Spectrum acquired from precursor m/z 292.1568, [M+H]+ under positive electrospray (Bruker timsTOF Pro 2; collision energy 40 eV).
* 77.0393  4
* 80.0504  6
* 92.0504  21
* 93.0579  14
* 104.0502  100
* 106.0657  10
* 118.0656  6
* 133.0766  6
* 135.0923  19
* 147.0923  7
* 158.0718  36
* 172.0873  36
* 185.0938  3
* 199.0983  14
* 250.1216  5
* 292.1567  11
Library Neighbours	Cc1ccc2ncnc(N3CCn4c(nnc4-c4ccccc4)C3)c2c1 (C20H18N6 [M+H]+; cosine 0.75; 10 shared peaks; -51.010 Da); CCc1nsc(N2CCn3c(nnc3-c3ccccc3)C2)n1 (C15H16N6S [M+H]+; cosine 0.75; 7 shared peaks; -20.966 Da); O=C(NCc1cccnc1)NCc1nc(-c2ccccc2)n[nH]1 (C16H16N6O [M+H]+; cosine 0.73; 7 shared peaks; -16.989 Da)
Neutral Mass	291.1484
Candidate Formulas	C6H20ClF2N9 (-1.0 ppm), C16H22ClN3 (-2.4 ppm), C17H17N5 (+3.9 ppm), C9H18F5N5 (+4.4 ppm), C16H21NO4 (+8.5 ppm); 17 CHNOPSFCl formulas within 10 ppm
Formula	C17H17N5
Precursor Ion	C17H18N5+
Fragments	172.0873 C10H10N3+; 158.0718 C9H8N3+; 135.0923 C8H11N2+; 104.0502 C7H6N+; 92.0504 C6H6N+
Smiles	c1ccc(-c2nnc3n2CCN(Cc2ccncc2)C3)cc1
Name	4-({3-phenyl-5H,6H,7H,8H-[1,2,4]triazolo[4,3-a]pyrazin-7-yl}methyl)pyridine
